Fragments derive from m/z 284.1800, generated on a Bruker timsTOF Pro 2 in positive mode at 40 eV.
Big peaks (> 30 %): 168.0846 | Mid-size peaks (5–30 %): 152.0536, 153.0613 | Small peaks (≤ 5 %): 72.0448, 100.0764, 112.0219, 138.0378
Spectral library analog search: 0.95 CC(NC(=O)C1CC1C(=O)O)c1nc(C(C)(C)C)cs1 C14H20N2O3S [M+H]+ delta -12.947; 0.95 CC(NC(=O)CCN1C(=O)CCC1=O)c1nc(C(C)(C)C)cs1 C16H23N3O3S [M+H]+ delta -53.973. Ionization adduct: [M+H]+. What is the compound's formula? C14H25N3OS. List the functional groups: urea, thiazole. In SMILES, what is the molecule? CCN(CC)C(=O)NC(C)c1nc(C(C)(C)C)cs1. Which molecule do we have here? 1-[1-(4-tert-butyl-1,3-thiazol-2-yl)ethyl]-3,3-diethylurea.
